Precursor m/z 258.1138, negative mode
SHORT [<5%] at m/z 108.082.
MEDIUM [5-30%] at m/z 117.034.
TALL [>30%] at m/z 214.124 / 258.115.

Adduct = [M-H]-
Neutral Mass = 259.1208
Candidate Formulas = C7H19ClFN5O2 (-0.2 ppm), C15H17NO3 (+0.9 ppm), C8H14FN7O2 (+6.9 ppm); 13 CHNOPSFCl formulas within 10 ppm
Formula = C15H17NO3
Precursor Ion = C15H16NO3-
Fragments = 214.124 C14H16NO-; 117.034 C8H5O-
Name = 1-[(1-benzofuran-2-yl)methyl]piperidine-3-carboxylic acid
Smiles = O=C(O)C1CCCN(Cc2cc3ccccc3o2)C1
Instrument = Bruker timsTOF Pro 2
Collision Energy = 20 eV
Ccs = 168.8
